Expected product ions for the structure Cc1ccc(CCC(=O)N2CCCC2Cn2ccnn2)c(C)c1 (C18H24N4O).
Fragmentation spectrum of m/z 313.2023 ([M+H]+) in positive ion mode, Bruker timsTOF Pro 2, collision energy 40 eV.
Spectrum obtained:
84.0812 0.07, 91.0547 0.03, 119.0861 1.00, 244.1697 0.24
Collision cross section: 167.8
